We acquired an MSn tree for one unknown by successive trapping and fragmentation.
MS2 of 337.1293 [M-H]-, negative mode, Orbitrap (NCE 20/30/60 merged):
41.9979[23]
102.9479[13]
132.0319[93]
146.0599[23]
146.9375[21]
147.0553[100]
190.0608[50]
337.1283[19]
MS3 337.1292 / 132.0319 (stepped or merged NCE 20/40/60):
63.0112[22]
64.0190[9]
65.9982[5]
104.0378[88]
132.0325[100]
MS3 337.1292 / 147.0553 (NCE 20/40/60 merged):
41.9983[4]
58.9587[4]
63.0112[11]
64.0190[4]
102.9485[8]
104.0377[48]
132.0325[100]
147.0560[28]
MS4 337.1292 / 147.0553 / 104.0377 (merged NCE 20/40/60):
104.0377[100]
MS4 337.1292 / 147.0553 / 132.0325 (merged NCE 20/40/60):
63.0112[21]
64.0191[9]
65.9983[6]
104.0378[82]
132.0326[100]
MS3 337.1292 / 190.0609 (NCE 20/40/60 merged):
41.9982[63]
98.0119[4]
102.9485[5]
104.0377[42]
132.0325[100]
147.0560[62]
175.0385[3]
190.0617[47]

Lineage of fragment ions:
C18H17N4O3-, minus C11H13N2O2 gives C7H4N2O-
C18H17N4O3-, minus C10H10N2O2 gives C8H7N2O-, minus C2H3O gives C6H4N2-
C18H17N4O3-, minus C10H10N2O2 gives C8H7N2O-, minus CH3 gives C7H4N2O-
C18H17N4O3-, minus C9H9NO gives C9H8N3O2-
Formula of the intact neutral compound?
C18H18N4O3
What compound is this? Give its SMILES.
COc1ccn2ncc(C(=O)NC(Cc3ccccc3)C(N)=O)c2c1
